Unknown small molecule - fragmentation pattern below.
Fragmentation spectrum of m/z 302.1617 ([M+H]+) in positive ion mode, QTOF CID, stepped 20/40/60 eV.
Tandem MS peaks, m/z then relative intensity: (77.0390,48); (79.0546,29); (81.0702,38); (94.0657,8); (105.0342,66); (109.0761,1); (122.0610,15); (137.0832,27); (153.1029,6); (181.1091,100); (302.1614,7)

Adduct [M+H]+ -> M = 302.1617 - 1.0073 = 301.1544 Da
Accurate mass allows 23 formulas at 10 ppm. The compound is C15H19N5O2 (+1.8 ppm, 9 rings plus double bonds).
The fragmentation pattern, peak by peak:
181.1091 C8H13N4O+, loss of C7H7NO
137.0832 C6H9N4+, loss of C9H11NO2
105.0342 C7H5O+, loss of C8H15N5O; benzoyl
79.0546 C6H7+, loss of C9H13N5O2
77.0390 C6H5+, loss of C9H15N5O2; phenyl
Explained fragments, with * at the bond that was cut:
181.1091 *C1(c2nnn(CCO)n2)CCCC1
137.0832 *n1nnc(C2(*)CCCC2)n1
105.0342 *C(=O)c1ccccc1
79.0546 *c1ccccc1
Final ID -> N(C(=O)c1ccccc1)C1(c2nnn(CCO)n2)CCCC1 | C15H19N5O2
